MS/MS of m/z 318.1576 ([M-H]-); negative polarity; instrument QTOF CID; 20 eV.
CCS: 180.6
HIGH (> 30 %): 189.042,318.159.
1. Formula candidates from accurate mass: C15H21N5O3 (+1.4 ppm), C10H22ClN9O (+4.0 ppm), C10H19F2N9O (-10.0 ppm); 21 CHNOPSFCl formulas within 10 ppm
2. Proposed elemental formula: C15H21N5O3
3. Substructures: alcohol, urea, piperidine, furan
4. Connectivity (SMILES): O=C(NCc1nc(-c2ccco2)n[nH]1)N1CCCCC1CCO
